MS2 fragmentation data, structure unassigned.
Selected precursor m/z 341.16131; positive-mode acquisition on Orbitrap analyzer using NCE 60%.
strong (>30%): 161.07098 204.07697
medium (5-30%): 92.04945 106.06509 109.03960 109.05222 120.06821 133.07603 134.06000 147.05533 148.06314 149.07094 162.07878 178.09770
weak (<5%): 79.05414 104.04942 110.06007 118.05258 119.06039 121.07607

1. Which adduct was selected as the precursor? [M+H]+
2. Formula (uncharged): C18H20N4O3
3. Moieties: urea; benzene ring; furan; pyrazole
4. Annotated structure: CCOc1ccccc1NC(=O)NCc1ccc(-c2ccnn2C)o1
